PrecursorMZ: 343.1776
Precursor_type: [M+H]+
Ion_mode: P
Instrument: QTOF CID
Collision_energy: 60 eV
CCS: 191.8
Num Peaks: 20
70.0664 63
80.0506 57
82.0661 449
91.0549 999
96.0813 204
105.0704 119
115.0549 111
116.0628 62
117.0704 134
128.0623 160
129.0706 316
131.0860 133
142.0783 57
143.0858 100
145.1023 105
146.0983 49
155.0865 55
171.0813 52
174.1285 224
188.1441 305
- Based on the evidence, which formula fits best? C18H22N4O3
- Propose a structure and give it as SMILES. COC(=O)c1ncn(CC(=O)N2CCC(Cc3ccccc3)CC2)n1
